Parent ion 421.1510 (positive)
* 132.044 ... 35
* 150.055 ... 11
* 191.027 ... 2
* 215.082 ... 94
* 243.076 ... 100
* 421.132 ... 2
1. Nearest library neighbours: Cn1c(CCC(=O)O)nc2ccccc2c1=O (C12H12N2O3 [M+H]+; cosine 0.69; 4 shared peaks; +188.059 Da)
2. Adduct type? [M+H]+
3. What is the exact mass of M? 420.1434
4. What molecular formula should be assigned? C22H20N4O5
5. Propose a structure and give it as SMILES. COc1ccc(OC)c(-c2noc(Cn3c(=O)n(C4CC4)c(=O)c4ccccc43)n2)c1
6. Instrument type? Orbitrap ID-X
7. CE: NCE 20
